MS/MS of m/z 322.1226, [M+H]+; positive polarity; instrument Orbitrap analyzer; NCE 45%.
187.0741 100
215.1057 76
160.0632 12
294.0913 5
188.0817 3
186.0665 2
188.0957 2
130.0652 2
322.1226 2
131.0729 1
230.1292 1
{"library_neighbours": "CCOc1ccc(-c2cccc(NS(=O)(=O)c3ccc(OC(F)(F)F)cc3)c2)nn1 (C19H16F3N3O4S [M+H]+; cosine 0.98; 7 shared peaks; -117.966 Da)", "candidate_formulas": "C15H19N3O3S (+1.9 ppm), C12H17F6NO2 (-3.2 ppm), C13H24NO4PS (-3.2 ppm), C11H18F2N5O2P (-4.0 ppm), C16H12FN7 (+4.7 ppm); 26 CHNOPSFCl formulas within 5 ppm", "formula": "C15H19N3O3S", "smiles": "CCCS(=O)(=O)Nc1cccc(-c2ccc(OCC)nn2)c1"}
